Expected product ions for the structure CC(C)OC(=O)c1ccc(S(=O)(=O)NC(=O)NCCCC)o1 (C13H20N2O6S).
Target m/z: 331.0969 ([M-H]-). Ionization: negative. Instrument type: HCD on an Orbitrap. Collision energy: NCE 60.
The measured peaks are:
41.9979/9 <CNO->
52.0186/11 <C3H2N->
61.9699/4 <NOS->
63.9617/7 <O2S->
64.9695/3 <HO2S->
65.0025/8 <C4HO->
77.9647/100 <NO2S->
79.9566/3 <O3S->
79.9803/8 <H2NO2S->
80.0134/2 <C4H2NO->
82.0290/4 <C4H4NO->
83.0130/4 <C4H3O2->
111.0078/5 <C5H3O3->
117.9958/2 <C3H4NO2S->
125.9947/3
145.9904/3 <C4H4NO3S->
153.0544/2 <C8H9O3->
232.0266/4
